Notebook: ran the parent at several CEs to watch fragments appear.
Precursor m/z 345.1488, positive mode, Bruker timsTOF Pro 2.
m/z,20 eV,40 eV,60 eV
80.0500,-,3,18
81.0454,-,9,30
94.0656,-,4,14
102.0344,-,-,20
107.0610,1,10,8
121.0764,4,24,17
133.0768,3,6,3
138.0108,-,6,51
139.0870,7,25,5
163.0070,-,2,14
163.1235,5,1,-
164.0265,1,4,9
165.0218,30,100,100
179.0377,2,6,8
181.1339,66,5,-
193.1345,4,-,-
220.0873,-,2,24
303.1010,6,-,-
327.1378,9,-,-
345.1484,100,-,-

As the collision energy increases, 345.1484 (C18H22ClN4O+) gives way to 165.0218 (C8H6ClN2+) as the dominant ion.
Question: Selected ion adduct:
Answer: [M+H]+
Question: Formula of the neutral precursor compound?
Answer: C18H21ClN4O
Question: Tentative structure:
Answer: CC(C)n1cc(C2CN(c3c(Cl)cccc3C#N)CC2CO)cn1
Question: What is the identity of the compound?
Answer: 3-chloro-2-[(3S,4R)-3-(hydroxymethyl)-4-[1-(propan-2-yl)-1H-pyrazol-4-yl]pyrrolidin-1-yl]benzonitrile
